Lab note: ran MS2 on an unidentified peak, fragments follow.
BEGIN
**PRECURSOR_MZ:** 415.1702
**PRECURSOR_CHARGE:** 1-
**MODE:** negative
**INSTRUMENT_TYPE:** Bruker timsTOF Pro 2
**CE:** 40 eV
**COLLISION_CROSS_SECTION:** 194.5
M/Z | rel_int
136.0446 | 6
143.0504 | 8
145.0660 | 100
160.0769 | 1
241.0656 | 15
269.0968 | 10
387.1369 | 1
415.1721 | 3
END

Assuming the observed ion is [M-H]-, M is 415.1702 + 1.0073 = 416.1775 Da.
136 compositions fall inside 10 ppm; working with C22H28N2O4S (+1.2 ppm; RDBE 10).
My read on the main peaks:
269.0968 C12H17N2O3S-, loss of C10H10O
145.0660 C10H9O-, loss of C12H18N2O3S
143.0504 C10H7O-, loss of C12H20N2O3S
136.0446 C4H10NO2S-, loss of C18H17NO2
Matched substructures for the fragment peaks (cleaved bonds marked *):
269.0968 *NC(=O)c1ccc(C)c(S(=O)(=O)N(CC)CC)c1
145.0660 *C1CCCc2c(O)cccc21
136.0446 *S(=O)(=O)N(CC)CC
The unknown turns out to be 3-(diethylsulfamoyl)-N-(5-hydroxy-1,2,3,4-tetrahydronaphthalen-1-yl)-4-methylbenzamide; its formula is C22H28N2O4S and its SMILES is CCN(CC)S(=O)(=O)c1cc(C(=O)NC2CCCc3c(O)cccc32)ccc1C.
